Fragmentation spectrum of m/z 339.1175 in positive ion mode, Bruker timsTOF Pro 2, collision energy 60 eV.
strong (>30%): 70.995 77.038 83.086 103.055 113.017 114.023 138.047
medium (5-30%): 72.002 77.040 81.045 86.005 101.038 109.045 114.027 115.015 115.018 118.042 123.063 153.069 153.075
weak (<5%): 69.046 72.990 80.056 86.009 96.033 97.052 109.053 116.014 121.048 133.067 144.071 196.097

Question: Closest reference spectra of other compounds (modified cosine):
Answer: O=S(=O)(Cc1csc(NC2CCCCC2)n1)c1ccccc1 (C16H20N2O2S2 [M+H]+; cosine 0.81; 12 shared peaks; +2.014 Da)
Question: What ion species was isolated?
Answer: [M+H]+
Question: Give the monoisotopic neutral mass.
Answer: 338.1100
Question: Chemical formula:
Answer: C16H19FN2O3S
Question: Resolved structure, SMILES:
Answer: COc1ccc(F)cc1C(C)NC(=O)CCn1c(C)csc1=O
